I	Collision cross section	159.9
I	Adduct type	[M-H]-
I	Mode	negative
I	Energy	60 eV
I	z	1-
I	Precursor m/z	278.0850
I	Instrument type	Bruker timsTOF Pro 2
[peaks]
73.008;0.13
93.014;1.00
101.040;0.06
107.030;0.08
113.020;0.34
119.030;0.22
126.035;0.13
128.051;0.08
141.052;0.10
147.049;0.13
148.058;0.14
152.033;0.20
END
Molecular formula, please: C12H11F2N5O
Resolved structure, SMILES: O=C(Cn1cnnn1)N1CCc2c(F)ccc(F)c2C1
